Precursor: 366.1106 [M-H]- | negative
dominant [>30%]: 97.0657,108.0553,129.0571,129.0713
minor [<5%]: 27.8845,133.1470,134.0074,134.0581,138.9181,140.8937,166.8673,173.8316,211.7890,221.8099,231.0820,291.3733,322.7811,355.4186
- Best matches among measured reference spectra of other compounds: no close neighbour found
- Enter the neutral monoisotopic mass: 367.1187
- Which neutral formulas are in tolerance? C15H24F2NO3PS (-1.0 ppm), C18H22ClNO5 (-2.1 ppm), C9H23F2N5O4S2 (+5.2 ppm); 102 CHNOPSFCl formulas within 10 ppm
- Give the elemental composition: C18H22ClNO5
- In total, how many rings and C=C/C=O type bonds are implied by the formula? 8
- Molecular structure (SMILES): O=C(O)CC1CN(C(=O)C2(c3ccc(Cl)cc3)CCOCC2)CCO1
- Instrument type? Bruker timsTOF Pro 2
- Which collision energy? 60 eV
- CCS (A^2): 191.9
